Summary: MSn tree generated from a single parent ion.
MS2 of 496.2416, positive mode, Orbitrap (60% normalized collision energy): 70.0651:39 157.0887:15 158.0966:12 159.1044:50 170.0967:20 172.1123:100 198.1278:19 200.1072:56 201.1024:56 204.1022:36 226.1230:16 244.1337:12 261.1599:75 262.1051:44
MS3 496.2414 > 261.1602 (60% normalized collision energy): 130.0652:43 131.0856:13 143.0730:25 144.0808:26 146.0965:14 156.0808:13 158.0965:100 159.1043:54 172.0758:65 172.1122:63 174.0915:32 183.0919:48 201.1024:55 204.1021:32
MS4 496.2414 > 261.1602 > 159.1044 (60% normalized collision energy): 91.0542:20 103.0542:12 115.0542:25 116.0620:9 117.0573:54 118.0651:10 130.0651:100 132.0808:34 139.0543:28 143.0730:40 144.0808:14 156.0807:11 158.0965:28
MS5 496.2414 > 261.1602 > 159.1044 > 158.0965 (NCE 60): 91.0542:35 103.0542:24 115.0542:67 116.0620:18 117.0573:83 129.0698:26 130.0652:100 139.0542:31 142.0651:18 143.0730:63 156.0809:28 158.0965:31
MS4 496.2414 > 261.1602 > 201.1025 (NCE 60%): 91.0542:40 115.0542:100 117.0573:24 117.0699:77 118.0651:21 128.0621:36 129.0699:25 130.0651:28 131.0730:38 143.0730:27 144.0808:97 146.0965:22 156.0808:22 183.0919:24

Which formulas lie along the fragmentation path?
C25H33F3N3O4+ -(C10H12F3NO2)-> C15H21N2O2+ -(C4H8NO2)-> C11H13N+ -(H)-> C11H12N+
C25H33F3N3O4+ -(C10H12F3NO2)-> C15H21N2O2+ -(C3H8O)-> C12H13N2O+
ADDUCT: [M+H]+
FORMULA: C25H32F3N3O4
SMILES: C(CNC(C)Cc1cc2c(c(C(N)=O)c1)N(CCCO)CC2)Oc1ccccc1OCC(F)(F)F
NAME: Silodosin
